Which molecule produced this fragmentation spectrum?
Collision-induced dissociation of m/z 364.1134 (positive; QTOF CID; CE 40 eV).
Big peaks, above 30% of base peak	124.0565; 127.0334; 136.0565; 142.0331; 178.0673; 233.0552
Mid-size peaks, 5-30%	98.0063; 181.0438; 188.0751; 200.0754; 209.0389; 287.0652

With [M+H]+ as the ion type, we get M = 364.1134 - 1.0073 = 363.1061.
formula_candidates=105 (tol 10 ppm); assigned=C17H18FN3O3S; error=+2.3 ppm; rdbe=10
Consistent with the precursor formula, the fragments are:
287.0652 C15H12FN2OS+, loss of C2H7NO2
178.0673 C10H9FNO+, loss of C7H10N2O2S
136.0565 C8H7FN+, loss of C9H12N2O3S
124.0565 C7H7FN+, loss of C10H12N2O3S
98.0063 C4H4NS+, loss of C13H15FN2O3
Which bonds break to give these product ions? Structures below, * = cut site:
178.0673 *C1CC(=O)N(c2ccccc2F)C1
124.0565 *CN(*)c1ccccc1F
The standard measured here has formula C17H18FN3O3S and structure c1(F)ccccc1N1CC(C(=O)NCc2csc(COC)n2)CC1=O.
